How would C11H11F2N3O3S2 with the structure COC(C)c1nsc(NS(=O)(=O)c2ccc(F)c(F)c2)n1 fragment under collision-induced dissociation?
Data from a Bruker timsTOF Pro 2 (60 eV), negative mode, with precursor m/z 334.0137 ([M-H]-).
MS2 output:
103.969[0.181]
104.977[0.058]
113.017[0.478]
129.016[0.225]
133.021[0.288]
153.028[0.684]
176.983[0.161]
216.989[1.000]
CCS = 166.7
